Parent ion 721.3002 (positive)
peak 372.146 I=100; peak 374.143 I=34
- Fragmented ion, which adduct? [2M+Na]+
- Monoisotopic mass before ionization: 349.1557
- Composition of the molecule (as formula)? C18H24ClN3O2
- Rings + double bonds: 8
- Which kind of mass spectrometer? Bruker timsTOF Pro 2
- Collision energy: 40 eV
- CCS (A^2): 270.4
